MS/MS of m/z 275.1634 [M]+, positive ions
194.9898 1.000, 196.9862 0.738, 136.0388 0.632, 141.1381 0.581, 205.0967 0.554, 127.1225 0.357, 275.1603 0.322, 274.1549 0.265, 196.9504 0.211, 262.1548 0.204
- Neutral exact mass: 275.1634
- Candidate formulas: C8H21N9S (-0.4 ppm), C15H21N3O2 (+2.1 ppm), C13H26NO3P (-3.9 ppm), C14H26ClNO2 (-4.6 ppm); 5 CHNOPSFCl formulas within 5 ppm
- What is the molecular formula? C15H21N3O2
- Which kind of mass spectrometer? Orbitrap ID-X
- Collision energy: NCE 20
